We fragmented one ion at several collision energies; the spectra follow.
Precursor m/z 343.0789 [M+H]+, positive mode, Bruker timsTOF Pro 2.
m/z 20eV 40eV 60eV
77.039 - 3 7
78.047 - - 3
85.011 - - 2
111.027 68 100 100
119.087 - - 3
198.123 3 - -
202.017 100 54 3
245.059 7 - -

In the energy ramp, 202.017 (C7H8NO4S+) starts as the base peak and 111.027 (C6H7S+) ends as it.
Fragments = 202.017 C7H8NO4S+, 111.027 C6H7S+
Formula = C14H18N2O4S2
Smiles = CNS(=O)(=O)c1cc(C(=O)N(C)Cc2sccc2C)c(C)o1
